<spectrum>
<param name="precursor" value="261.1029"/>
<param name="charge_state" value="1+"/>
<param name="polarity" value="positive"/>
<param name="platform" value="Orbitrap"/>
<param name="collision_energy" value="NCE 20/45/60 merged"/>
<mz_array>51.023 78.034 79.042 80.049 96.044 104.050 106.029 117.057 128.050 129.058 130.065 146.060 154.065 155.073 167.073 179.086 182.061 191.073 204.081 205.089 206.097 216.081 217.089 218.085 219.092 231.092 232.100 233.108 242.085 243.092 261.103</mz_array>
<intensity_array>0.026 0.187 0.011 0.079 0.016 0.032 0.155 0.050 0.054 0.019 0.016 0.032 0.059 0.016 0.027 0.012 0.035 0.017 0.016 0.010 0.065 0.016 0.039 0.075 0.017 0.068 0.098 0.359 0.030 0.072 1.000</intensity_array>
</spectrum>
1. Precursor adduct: [M+H]+
2. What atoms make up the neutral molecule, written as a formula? C17H12N2O
3. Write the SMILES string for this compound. c1ccc2ccc(C=CC(=O)c3ccncc3)nc2c1
